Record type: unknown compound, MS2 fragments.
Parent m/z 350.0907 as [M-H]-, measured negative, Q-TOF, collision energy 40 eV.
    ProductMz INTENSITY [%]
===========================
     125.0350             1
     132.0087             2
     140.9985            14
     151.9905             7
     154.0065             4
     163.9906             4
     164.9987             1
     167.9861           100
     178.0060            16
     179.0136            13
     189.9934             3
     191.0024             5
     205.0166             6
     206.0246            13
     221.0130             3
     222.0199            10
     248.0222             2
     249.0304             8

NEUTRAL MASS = 351.0986
PRECURSOR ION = C16H17ClN3O4-
FORMULA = C16H18ClN3O4
SMILES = CC(C)COc1ccc(NC(=O)c2cc(C(=O)O)nn2C)cc1Cl
